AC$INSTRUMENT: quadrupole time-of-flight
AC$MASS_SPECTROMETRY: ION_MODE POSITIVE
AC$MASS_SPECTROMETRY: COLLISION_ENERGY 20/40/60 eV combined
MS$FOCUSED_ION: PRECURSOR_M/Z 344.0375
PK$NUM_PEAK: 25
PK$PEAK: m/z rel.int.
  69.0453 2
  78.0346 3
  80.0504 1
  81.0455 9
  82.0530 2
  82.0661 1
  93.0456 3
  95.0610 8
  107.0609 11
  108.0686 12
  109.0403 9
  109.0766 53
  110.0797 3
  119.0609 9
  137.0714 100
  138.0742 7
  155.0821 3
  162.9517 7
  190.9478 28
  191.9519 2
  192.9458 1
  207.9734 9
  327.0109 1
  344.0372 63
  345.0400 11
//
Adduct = [M+H]+
Formula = C14H12Cl2FN3O2
Smiles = O=C(NC1(c2ncc[nH]2)CCOC1)c1cc(F)c(Cl)cc1Cl
